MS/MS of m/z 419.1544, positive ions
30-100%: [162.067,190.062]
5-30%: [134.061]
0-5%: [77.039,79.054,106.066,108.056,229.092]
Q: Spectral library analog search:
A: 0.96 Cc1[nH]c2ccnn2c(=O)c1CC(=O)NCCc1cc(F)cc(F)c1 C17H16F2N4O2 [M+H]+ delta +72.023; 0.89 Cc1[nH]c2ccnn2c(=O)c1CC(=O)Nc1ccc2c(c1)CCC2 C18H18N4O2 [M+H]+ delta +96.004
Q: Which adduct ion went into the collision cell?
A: [M+H]+
Q: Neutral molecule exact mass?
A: 418.1463
Q: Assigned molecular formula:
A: C23H22N4O2S
Q: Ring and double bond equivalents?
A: 15
Q: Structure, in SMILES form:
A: Cc1ccc(Sc2ccc(NC(=O)Cc3c(C)[nH]c4ccnn4c3=O)cc2)c(C)c1
Q: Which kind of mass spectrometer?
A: Bruker timsTOF Pro 2
Q: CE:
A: 20/40/60 eV combined
Q: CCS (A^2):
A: 208.0
